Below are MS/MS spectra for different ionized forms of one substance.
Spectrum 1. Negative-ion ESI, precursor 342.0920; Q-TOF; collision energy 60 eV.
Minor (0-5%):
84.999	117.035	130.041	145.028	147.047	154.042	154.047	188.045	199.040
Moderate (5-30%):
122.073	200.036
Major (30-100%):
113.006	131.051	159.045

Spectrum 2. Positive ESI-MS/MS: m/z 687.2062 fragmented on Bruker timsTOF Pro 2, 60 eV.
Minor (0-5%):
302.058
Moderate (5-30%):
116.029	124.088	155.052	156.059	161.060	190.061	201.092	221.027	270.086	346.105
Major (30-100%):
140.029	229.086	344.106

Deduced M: 343.0993 from 342.0920 as [M-H]-, 343.0995 from 687.2062 as [2M+H]+.
formula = C17H17N3O3S
fragments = from the [M-H]- precursor, 159.045 C10H7O2-, 147.047 C9H7O2-, 131.051 C9H7O-, 122.073 C6H8N3-
smiles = C=CCn1c(C)nnc1SCc1cc(=O)oc2c(C)c(O)ccc12
